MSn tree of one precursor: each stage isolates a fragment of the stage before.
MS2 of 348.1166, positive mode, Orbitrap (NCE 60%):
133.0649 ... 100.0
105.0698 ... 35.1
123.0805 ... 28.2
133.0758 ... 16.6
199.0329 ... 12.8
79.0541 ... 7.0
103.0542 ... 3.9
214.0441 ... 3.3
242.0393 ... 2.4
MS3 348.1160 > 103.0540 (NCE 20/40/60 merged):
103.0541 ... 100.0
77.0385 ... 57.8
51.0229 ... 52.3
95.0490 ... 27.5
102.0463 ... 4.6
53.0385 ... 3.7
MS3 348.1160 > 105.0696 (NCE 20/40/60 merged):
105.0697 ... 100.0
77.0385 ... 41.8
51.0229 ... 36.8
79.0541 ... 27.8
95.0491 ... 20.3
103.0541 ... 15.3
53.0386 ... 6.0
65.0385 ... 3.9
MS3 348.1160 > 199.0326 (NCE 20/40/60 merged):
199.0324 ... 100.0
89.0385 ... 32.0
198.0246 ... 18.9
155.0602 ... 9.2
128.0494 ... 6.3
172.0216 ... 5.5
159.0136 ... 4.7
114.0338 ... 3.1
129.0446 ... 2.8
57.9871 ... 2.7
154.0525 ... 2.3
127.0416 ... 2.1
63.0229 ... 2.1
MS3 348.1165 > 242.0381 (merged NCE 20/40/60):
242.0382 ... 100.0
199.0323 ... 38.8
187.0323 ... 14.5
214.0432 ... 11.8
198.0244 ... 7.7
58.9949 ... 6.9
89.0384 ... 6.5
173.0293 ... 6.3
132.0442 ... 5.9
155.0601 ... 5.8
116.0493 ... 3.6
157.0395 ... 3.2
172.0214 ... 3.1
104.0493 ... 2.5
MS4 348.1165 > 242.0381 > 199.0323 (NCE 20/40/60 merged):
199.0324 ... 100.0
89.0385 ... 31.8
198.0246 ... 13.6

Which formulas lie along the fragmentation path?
C20H18N3OS+ -(C12H11N3OS)-> C8H7+
C20H18N3OS+ -(C12H9N3OS)-> C8H9+
C20H18N3OS+ -(C9H11NO)-> C11H7N2S+
C20H18N3OS+ -(C8H10)-> C12H8N3OS+ -(CHNO)-> C11H7N2S+
adduct	[M+H]+
formula	C20H17N3OS
smiles	Cc1ccc(C(=O)Nc2cccc(-c3cn4ccsc4n3)c2)cc1C
